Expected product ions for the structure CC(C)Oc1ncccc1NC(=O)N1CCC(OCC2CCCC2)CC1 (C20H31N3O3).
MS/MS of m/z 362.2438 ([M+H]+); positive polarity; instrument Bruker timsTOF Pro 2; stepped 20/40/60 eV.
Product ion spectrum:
81.045 (32, C4H5N2+), 83.086 (23, C6H11+), 84.081 (308, C5H10N+), 91.029 (45, C5H3N2+), 109.040 (53, C5H5N2O+), 119.025 (107, C6H3N2O+), 128.071 (201, C6H10NO2+), 137.035 (864, C6H5N2O2+), 184.171 (999, C11H22NO+), 210.150 (44, C12H20NO2+), 320.198 (236, C17H26N3O3+), 362.244 (31, C20H32N3O3+)
CCS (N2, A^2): 201.7
